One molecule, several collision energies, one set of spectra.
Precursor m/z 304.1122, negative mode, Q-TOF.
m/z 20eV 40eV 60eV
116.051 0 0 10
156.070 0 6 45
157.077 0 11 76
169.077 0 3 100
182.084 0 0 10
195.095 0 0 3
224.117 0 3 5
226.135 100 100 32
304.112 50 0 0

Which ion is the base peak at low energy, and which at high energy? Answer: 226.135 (C14H16N3-) and 169.077 (C11H9N2-), respectively.
Ionized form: [M-H]-. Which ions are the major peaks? 226.135 C14H16N3-, 182.084 C12H10N2-, 169.077 C11H9N2-, 157.077 C10H9N2-, 156.070 C10H8N2-, 116.051 C8H6N-. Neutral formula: C15H19N3O2S. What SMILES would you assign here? CS(=O)(=O)N1CCCC(c2nc(-c3ccccc3)c[nH]2)C1.
